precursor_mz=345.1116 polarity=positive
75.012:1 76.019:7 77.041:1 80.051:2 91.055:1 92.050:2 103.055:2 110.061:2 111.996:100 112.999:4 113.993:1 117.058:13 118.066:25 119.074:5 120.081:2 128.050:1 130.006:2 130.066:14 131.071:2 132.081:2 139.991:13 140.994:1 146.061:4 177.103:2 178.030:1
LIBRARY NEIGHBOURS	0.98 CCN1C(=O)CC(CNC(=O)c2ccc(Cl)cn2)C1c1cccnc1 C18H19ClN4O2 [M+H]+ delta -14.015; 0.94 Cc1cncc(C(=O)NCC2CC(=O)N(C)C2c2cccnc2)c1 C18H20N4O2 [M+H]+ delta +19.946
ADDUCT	[M+H]+
CANDIDATE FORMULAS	C17H17ClN4O2 (+0.9 ppm), C16H17N4O3P (+1.4 ppm), C11H18F6O5 (-4.4 ppm), C18H12N6O2 (+6.2 ppm), C14H21ClN4O2S (-8.9 ppm); 90 CHNOPSFCl formulas within 10 ppm
FORMULA	C17H17ClN4O2
PRECURSOR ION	C17H18ClN4O2+
SMILES	CN1C(=O)CC(CNC(=O)c2ccc(Cl)cn2)C1c1cccnc1
INSTRUMENT	Bruker timsTOF Pro 2
COLLISION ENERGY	60 eV
CCS	188.2
